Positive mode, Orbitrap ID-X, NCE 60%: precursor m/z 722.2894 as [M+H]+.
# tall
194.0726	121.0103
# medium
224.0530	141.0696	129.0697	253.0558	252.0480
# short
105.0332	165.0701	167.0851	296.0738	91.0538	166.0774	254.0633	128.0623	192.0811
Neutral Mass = 721.2822
Precursor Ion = C41H44N3O7S+
Fragments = 253.0558 C15H11NOS+, 224.0530 C14H10NS+, 194.0726 C14H10O+, 141.0696 C11H9+, 129.0697 C10H9+
Formula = C41H43N3O7S
Rdbe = 22
Class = Organoheterocyclic compounds > Azoles > Oxazoles
Groups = amide, alcohol, thioether, benzene ring
Smiles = c1ccc(-c2oc(SCC3CC(c4ccc(CO)cc4)OC(c4ccc(NC(=O)CCCCCCC(=O)NO)cc4)O3)nc2-c2ccccc2)cc1
Name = Tubacin
